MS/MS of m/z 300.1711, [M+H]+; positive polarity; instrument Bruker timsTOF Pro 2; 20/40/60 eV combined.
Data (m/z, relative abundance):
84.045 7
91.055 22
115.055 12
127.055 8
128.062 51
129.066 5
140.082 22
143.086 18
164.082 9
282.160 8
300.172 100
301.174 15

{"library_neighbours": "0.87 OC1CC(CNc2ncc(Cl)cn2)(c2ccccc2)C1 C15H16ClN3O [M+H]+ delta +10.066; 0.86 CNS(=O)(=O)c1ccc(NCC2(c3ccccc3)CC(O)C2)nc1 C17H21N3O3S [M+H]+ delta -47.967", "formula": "C17H21N3O2", "fragments": "282.160 C17H20N3O+; 164.082 C8H10N3O+; 143.086 C11H11+; 140.082 C6H10N3O+; 128.062 C10H8+; 127.055 C10H7+; 115.055 C9H7+; 91.055 C7H7+", "groups": "alcohol, methoxy, benzene ring, pyrimidine", "name": "(1s,3s)-3-{[(4-methoxy-6-methylpyrimidin-2-yl)amino]methyl}-3-phenylcyclobutan-1-ol", "smiles": "c1ccccc1C1(CNc2nc(C)cc(OC)n2)CC(O)C1"}
